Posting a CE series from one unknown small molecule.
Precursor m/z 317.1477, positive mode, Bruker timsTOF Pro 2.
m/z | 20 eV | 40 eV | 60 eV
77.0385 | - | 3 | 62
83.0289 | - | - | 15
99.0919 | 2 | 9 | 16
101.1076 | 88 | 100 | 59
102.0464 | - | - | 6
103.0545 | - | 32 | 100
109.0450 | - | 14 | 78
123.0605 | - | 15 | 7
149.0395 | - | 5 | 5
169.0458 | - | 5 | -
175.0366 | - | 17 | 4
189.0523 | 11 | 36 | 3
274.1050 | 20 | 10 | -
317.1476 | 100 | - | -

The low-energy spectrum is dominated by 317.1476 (C15H20F3N2O2+), the high-energy spectrum by 103.0545 (C8H7+).
Precursor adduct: [M+H]+. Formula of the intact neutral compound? C15H19F3N2O2. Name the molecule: 1-(4-methylpiperazin-1-yl)-3-[2-(trifluoromethoxy)phenyl]propan-1-one. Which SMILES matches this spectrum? CN1CCN(C(=O)CCc2ccccc2OC(F)(F)F)CC1.
